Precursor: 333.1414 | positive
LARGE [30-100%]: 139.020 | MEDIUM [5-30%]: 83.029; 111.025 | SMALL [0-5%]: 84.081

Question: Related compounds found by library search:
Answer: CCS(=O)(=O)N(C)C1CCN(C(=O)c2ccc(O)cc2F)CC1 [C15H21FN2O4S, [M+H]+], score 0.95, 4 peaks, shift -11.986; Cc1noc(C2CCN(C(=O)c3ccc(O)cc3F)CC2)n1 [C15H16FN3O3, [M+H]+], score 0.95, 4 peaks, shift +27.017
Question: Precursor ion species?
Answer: [M+H]+
Question: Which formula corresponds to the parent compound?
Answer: C18H18F2N2O2
Question: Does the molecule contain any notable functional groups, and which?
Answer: amide, phenol, aniline nitrogen, benzene ring, piperidine, aryl fluoride
Question: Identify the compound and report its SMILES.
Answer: O=C(c1ccc(O)cc1F)N1CCC(Nc2ccc(F)cc2)CC1
Question: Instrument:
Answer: Bruker timsTOF Pro 2
Question: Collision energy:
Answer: 60 eV
Question: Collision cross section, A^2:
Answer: 175.7
